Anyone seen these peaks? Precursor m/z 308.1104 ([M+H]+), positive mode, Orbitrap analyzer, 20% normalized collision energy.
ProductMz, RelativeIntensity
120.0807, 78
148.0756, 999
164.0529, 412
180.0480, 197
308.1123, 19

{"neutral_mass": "307.1031", "formula": "C19H17NOS", "fragments": "180.0480 C9H10NOS+; 164.0529 C9H10NS+; 120.0807 C8H10N+", "smiles": "c1cc(OC(=S)N(C)c2cccc(C)c2)cc2ccccc12", "name": "tolnaftate"}
